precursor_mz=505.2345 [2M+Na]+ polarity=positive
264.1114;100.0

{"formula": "C14H15N3O", "fragments": "264.1114 C14H15N3NaO+", "instrument": "Bruker timsTOF Pro 2", "collision_energy": "20/40/60 eV combined", "ccs": "226.3"}
